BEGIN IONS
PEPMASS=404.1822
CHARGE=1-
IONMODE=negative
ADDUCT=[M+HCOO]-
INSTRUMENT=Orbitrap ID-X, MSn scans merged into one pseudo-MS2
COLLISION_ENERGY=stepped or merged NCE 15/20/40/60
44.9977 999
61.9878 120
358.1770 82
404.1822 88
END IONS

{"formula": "C19H25N3O4", "precursor_ion": "C20H26N3O6-", "smiles": "CC(=O)NC1CCC(NC(=O)CN2C(=O)C3C4C=CC(C4)C3C2=O)CC1"}
